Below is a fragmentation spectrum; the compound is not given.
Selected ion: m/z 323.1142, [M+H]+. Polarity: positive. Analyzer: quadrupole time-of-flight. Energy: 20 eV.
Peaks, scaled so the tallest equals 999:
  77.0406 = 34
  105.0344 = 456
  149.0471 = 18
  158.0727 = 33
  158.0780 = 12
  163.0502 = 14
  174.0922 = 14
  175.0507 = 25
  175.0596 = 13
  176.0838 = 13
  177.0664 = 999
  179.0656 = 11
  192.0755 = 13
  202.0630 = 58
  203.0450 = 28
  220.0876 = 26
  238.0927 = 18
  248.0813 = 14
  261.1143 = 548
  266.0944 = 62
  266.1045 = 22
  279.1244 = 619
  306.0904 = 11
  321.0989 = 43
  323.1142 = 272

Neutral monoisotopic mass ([M+H]+): 323.1142 - 1.0073 = 322.1069 Da
64 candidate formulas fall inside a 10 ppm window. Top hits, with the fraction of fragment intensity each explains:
C17H14N4O3 +1.0 ppm, 82%
C9H15F5N4O3 +1.5 ppm, 60%
C14H15FN4O4 -2.5 ppm, 75%
C13H18F3N2O2P +3.5 ppm, 75%
C11H15N8O2P +4.2 ppm, 60%
The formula C17H14N4O3 best accounts for the observed fragments, at +1.0 ppm and RDBE 13.
Key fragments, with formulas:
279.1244 C16H15N4O+, loss of CO2
177.0664 C9H9N2O2+, loss of C8H6N2O
158.0727 C9H8N3+, loss of C8H7NO3
77.0406 C6H5+, loss of C11H10N4O3; phenyl
Annotated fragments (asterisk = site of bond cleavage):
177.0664 *CNc1ccc2oc(=O)n(C)c2c1
77.0406 *c1ccccc1
It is 3-methyl-5-{[(5-phenyl-1,2,4-oxadiazol-3-yl)methyl]amino}-2,3-dihydro-1,3-benzoxazol-2-one, C17H14N4O3; SMILES string Cn1c(=O)oc2ccc(NCc3noc(-c4ccccc4)n3)cc21.
